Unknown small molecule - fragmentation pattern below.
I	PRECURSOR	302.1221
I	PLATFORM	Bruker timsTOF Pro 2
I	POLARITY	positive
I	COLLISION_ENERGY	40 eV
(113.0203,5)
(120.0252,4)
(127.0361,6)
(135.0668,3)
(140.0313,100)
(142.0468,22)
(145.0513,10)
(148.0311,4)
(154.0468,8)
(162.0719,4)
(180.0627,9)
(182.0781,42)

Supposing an [M+H]+ ion, M works out to 302.1221 - 1.0073 = 301.1148 Da.
10 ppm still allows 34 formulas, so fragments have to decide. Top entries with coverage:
C12H14F3N5O -0.7 ppm, 100%
C14H18ClF2N3 -3.0 ppm, 92%
C15H13F2N5 +3.1 ppm, 100%
C9H23N3O4S2 +6.1 ppm, 92%
C12H17F2N5S -8.1 ppm, 100%
Coverage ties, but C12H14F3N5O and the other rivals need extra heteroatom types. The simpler C15H13F2N5 is right (+3.1 ppm; RDBE 11).
Top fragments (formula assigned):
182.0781 C10H10F2N+, loss of C5H4N4
180.0627 C10H8F2N+, loss of C5H6N4
154.0468 C8H6F2N+, loss of C7H8N4
145.0513 C7H5N4+, loss of C8H9F2N
142.0468 C7H6F2N+, loss of C8H8N4
140.0313 C7H4F2N+, loss of C8H10N4
127.0361 C7H5F2+, loss of C8H9N5
In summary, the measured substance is C1C(Nc2nccnc2C#N)CCN1c1ccc(F)cc1F, of composition C15H13F2N5.
Without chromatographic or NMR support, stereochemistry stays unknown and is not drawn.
